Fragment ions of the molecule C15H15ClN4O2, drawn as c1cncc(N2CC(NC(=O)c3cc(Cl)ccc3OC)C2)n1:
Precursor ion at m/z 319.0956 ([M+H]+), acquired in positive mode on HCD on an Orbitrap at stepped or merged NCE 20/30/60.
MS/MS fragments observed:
80.049 4
81.044 6 C4H5N2+
97.039 4 C4H5N2O+
107.060 23 C6H7N2+
108.055 17 C5H6N3+
113.015 2 C6H6Cl+
125.986 3
129.010 2 C6H6ClO+
133.063 4 C7H7N3+
134.071 100 C7H8N3+
135.055 3
139.006 4
152.082 8
169.005 44 C8H6ClO2+
180.984 4
186.031 3 C8H9ClNO2+
319.095 88 C15H16ClN4O2+
